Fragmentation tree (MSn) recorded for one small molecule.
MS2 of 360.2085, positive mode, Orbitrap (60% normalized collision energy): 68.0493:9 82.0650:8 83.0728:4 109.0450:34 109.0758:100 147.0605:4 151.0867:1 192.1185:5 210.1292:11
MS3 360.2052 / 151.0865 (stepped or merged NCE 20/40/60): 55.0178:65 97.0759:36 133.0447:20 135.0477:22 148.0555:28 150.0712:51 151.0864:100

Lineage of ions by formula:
C20H27FN3O2+, minus C12H16FNO gives C8H11N2O+
Ionized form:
[M+H]+
Which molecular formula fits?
C20H26FN3O2
2D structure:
Cc1n[nH]c(C)c1CCC(=O)N1CCC(CO)(Cc2ccc(F)cc2)C1
